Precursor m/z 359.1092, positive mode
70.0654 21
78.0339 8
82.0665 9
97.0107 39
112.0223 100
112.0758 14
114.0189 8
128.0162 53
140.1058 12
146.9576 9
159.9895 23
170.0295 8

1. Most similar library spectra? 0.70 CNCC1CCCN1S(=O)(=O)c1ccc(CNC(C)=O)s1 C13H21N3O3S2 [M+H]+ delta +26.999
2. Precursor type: [M+H]+
3. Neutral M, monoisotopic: 358.1021
4. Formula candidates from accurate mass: C15H22N2O4S2 (-0.5 ppm), C8H17ClF2N10S (+1.2 ppm), C21H17F3S (+4.5 ppm), C10H18Cl2F2N8 (+5.5 ppm); 111 CHNOPSFCl formulas within 10 ppm
5. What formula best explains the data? C15H22N2O4S2
6. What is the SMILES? CC(=O)NCc1ccc(S(=O)(=O)N(CC2CCOC2)C2CC2)s1
7. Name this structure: N-[(5-{cyclopropyl[(oxolan-3-yl)methyl]sulfamoyl}thiophen-2-yl)methyl]acetamide
8. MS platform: Bruker timsTOF Pro 2
9. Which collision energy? 40 eV
10. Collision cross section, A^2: 174.5
